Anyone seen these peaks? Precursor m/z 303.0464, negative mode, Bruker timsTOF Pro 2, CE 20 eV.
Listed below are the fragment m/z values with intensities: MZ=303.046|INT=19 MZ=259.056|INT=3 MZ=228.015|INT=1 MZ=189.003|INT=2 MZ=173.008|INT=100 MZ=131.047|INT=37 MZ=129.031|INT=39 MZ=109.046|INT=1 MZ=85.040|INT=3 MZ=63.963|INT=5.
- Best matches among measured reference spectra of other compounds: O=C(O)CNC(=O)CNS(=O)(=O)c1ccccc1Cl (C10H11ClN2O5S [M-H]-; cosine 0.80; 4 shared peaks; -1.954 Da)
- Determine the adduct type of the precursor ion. [M-H]-
- Formula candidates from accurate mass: C11H13FN2O5S (+2.5 ppm), C13H15Cl2FN2O (-2.9 ppm), C9H10ClF5N4 (+7.4 ppm), C17H6F2N4 (-7.8 ppm), C12H12N6S2 (-9.2 ppm); 71 CHNOPSFCl formulas within 10 ppm
- From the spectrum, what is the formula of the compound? C11H13FN2O5S
- State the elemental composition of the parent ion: C11H12FN2O5S-
- Give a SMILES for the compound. c1cc(F)ccc1CS(=O)(=O)NCC(=O)NCC(=O)O
